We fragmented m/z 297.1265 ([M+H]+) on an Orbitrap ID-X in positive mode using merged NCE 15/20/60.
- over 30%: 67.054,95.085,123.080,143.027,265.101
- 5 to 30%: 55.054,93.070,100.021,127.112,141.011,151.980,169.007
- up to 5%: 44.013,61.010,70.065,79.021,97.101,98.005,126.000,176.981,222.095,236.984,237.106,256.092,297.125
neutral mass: 296.1195
formula: C14H20N2O3S
smiles: C1CCCC(OC)(C(=O)Nc2csc(C(N)=O)c2)CC1
